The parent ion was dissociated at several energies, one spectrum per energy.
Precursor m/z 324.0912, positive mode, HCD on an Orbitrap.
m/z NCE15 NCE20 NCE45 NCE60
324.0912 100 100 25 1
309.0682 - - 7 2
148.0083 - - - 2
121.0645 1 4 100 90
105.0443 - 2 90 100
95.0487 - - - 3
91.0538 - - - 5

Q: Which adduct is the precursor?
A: [M+H]+
Q: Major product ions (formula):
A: 121.0645 C8H9O+
Q: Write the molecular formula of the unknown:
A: C16H13N5OS
Q: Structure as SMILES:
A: COc1ccc(Cc2nn3c(-c4cccnc4)nnc3s2)cc1
